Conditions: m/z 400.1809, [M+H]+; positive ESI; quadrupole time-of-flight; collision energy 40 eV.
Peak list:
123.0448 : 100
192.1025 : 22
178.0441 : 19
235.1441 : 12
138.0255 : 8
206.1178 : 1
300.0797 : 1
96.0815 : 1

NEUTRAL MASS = 399.1729
PRECURSOR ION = C20H26N5O2S+
FRAGMENTS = 192.1025 C11H14NO2+; 178.0441 C8H8N3S+; 123.0448 C7H7O2+
FORMULA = C20H25N5O2S
RDBE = 11
GROUPS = amide; tertiary amine; piperidine; furan; pyrazole; thiazole
NAME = 2,5-dimethyl-N-(1-{[4-(1-methyl-1H-pyrazol-4-yl)-1,3-thiazol-2-yl]methyl}piperidin-4-yl)furan-3-carboxamide
SMILES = c1(C(=O)NC2CCN(Cc3nc(-c4cnn(C)c4)cs3)CC2)cc(C)oc1C
